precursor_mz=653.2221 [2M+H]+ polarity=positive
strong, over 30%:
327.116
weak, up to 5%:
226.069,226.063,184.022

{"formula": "C15H16F2N2O4", "precursor_ion": "C30H33F4N4O8+", "instrument": "Bruker timsTOF Pro 2", "collision_energy": "20 eV", "ccs": "242.6"}
